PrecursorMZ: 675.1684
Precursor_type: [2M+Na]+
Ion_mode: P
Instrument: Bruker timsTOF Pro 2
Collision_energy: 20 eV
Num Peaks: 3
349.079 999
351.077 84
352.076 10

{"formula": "C18H15FN2OS"}
